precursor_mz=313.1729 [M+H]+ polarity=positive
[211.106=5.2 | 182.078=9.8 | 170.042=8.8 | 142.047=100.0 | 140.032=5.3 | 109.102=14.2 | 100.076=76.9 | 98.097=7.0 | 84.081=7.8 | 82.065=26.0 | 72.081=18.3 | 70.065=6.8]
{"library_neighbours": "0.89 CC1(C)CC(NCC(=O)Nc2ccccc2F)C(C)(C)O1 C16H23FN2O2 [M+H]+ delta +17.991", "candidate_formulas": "C16H22F2N2O2 (+2.2 ppm), C19H21FN2O (+5.9 ppm), C13H26F2N2O2S (-8.6 ppm); 26 CHNOPSFCl formulas within 10 ppm", "formula": "C16H22F2N2O2", "precursor_ion": "C16H23F2N2O2+", "smiles": "c1cc(F)cc(NC(=O)CNC2CC(C)(C)OC2(C)C)c1F", "instrument": "Bruker timsTOF Pro 2", "collision_energy": "40 eV", "ccs": "177.0"}
